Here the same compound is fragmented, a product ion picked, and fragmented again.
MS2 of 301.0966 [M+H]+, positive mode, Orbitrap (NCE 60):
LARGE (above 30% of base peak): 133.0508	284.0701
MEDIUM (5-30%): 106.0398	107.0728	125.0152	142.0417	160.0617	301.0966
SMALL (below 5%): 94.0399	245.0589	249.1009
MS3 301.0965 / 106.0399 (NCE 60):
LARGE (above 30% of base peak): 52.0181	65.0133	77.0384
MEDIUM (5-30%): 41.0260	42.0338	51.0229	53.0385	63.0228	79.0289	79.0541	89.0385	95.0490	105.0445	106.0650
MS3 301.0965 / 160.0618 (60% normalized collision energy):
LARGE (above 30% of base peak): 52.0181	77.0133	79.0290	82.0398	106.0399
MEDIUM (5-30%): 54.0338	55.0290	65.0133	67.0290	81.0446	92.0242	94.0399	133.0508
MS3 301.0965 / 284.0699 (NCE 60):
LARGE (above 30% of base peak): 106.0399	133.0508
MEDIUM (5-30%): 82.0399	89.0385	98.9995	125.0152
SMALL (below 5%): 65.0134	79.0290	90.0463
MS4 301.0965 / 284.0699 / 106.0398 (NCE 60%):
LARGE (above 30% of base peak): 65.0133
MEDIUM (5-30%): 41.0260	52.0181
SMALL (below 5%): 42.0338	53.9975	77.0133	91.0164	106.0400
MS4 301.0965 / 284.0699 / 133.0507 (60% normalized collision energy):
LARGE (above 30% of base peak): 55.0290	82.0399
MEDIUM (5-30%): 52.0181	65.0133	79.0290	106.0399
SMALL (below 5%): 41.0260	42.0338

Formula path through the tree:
C14H14ClN6+, minus C7H8ClN gives C7H6N5+
C14H14ClN6+, minus H3N gives C14H11ClN5+, minus C8H6ClN gives C6H5N4+
Question: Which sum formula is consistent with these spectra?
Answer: C14H13ClN6
Question: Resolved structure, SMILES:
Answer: CNc1nc(Nc2ccc(C)c(Cl)c2)c2nccnc2n1
